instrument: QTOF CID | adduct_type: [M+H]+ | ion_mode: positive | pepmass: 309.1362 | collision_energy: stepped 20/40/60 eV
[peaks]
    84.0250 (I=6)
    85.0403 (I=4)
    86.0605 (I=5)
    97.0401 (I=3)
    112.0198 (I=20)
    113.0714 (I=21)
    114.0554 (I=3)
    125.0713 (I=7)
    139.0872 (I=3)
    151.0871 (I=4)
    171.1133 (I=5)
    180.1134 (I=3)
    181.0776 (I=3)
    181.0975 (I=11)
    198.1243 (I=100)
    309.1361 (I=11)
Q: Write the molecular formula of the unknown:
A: C14H17FN4O3
Q: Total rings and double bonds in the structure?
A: 8
Q: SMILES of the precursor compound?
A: CCn1cc(OC2COCC2NC(=O)c2cc(F)c[nH]2)cn1
